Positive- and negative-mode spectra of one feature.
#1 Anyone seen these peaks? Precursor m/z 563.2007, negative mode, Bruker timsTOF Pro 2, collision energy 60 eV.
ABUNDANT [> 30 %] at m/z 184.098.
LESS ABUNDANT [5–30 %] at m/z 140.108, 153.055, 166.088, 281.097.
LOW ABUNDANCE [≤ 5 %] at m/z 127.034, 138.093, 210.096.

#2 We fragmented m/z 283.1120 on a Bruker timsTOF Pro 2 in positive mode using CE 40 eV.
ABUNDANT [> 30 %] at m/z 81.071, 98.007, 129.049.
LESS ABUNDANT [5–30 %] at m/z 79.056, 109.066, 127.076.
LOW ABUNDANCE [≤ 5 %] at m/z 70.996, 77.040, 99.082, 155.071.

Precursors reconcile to 282.1040 from 563.2007 as [2M-H]-; 282.1047 from 283.1120 as [M+H]+.
{"formula": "C13H18N2O3S", "fragments": "from the [2M-H]- precursor, 281.097 C13H17N2O3S-, 184.098 C9H14NO3-, 166.088 C9H12NO2-, 153.055 C8H9O3-, 140.108 C8H14NO-", "smiles": "C1CC(C(=O)O)CC(C(=O)N(C)Cc2cscn2)C1"}
